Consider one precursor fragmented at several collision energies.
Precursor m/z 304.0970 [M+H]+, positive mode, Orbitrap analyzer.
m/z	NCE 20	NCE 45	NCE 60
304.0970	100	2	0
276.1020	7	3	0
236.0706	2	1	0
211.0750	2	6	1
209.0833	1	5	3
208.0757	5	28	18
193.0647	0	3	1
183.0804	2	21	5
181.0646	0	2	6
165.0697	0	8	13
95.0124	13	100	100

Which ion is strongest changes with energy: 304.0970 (C19H14NO3+) at the low end, 95.0124 (C5H3O2+) at the high end.
Interpreted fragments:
208.0757 C14H10NO+, 165.0697 C13H9+, 95.0124 C5H3O2+
Which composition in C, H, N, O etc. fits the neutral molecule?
C19H13NO3
Output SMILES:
O=C(Nc1ccc(-c2cc3ccccc3o2)cc1)c1ccco1
